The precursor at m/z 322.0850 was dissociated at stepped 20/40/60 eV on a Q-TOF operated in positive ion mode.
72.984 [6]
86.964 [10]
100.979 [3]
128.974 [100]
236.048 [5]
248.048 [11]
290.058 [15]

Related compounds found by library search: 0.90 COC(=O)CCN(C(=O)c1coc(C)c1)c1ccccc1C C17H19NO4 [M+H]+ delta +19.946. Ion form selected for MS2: [M+H]+. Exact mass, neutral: 321.0768. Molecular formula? C16H16ClNO4. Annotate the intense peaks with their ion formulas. 290.058 C15H13ClNO3+; 248.048 C13H11ClNO2+; 236.048 C12H11ClNO2+; 128.974 C5H2ClO2+; 72.984 C3H2Cl+. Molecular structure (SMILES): COC(=O)CCN(C(=O)c1ccoc1Cl)c1ccccc1C.
